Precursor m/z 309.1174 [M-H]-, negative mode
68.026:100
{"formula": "C14H16F2N4O2", "smiles": "CC(NC(=O)CCn1cncn1)c1cccc(OC(F)F)c1", "name": "N-{1-[3-(difluoromethoxy)phenyl]ethyl}-3-(1H-1,2,4-triazol-1-yl)propanamide", "instrument": "Bruker timsTOF Pro 2", "collision_energy": "60 eV", "ccs": "168.9"}
